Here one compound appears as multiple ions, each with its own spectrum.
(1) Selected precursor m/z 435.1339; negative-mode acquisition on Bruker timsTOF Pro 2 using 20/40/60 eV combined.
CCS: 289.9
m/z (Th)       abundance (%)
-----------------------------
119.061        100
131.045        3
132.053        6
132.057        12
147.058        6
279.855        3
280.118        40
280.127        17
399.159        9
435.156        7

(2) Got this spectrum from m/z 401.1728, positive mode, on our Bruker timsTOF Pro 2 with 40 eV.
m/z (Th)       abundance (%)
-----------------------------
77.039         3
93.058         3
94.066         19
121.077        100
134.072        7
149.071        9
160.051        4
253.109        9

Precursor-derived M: 400.1645 from 435.1339 as [M+Cl]-; 400.1655 from 401.1728 as [M+H]+.
1. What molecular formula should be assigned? C22H20N6O2
2. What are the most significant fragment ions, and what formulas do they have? from the [M+H]+ precursor, 253.109 C14H13N4O+, 160.051 C8H6N3O+, 134.072 C7H8N3+, 121.077 C7H9N2+, 94.066 C6H8N+
3. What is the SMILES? O=C(Nc1ccccc1)Nc1ccc(-c2noc(C3CCc4cn[nH]c4C3)n2)cc1
